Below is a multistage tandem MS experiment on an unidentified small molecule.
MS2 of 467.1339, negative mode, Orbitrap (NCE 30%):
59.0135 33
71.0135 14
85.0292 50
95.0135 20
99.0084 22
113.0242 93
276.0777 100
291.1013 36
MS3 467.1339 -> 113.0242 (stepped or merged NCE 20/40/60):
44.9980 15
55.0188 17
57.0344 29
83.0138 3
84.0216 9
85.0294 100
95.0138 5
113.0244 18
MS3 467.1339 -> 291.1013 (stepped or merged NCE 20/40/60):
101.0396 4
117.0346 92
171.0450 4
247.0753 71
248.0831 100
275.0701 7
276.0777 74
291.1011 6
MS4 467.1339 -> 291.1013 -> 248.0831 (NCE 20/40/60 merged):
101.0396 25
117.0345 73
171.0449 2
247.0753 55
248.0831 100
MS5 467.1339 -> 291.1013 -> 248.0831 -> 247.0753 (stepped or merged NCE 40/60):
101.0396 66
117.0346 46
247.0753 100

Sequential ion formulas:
C25H23O9- -(C20H18O6)-> C5H5O3-
C25H23O9- -(C6H8O6)-> C19H15O3- -(C2H3O)-> C17H12O2- -(H)-> C17H11O2-
{"adduct": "[M-H]-", "formula": "C25H24O9", "class": "Terphenyls", "smiles": "COc1c(-c2ccccc2)cc(OC2OC(C(=O)O)C(O)C(O)C2O)c(-c2ccccc2)c1O", "name": "Echoside B", "main_genus": "Streptomyces"}
